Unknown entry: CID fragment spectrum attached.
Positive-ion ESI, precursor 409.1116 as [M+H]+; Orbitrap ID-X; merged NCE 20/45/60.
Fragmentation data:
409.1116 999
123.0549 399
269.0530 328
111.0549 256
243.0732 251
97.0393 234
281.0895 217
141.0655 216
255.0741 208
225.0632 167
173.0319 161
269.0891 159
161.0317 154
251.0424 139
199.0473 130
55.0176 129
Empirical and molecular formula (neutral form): C18H15F3N4O4
Exam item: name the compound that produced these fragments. Contezolid
Structure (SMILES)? O=C1C=CN(c2c(F)cc(N3CC(CNc4ccon4)OC3=O)c(F)c2F)CC1
